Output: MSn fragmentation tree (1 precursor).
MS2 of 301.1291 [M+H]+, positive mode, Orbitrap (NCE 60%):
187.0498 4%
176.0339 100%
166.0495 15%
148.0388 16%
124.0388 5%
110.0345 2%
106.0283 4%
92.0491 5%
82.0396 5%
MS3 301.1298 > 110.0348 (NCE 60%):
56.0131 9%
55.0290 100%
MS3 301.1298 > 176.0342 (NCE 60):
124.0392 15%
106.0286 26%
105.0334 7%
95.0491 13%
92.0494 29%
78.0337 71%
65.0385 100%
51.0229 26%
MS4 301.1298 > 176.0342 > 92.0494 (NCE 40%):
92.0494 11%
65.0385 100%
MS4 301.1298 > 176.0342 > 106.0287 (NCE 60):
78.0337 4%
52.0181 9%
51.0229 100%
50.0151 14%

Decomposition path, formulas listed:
C15H17N4O3+ -(C11H13NO2)-> C4H4N3O+
C15H17N4O3+ -(C6H11N3)-> C9H6NO3+ -(C3O3)-> C6H6N+
C15H17N4O3+ -(C6H11N3)-> C9H6NO3+ -(C3H2O2)-> C6H4NO+
FORMULA: C15H16N4O3
SMILES: CC(C)n1cc(NC(=O)c2ccc3c(c2)NC(=O)CO3)cn1
